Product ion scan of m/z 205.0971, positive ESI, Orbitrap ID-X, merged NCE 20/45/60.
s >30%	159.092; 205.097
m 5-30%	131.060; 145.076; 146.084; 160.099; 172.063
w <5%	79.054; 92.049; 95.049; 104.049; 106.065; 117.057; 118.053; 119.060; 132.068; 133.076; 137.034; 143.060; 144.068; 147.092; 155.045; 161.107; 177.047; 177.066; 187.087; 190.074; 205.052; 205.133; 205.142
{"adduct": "[M+H]+", "formula": "C11H12N2O2", "groups": "carboxylic acid, benzene ring, imidazole", "smiles": "CCc1nc2ccccc2n1CC(=O)O"}
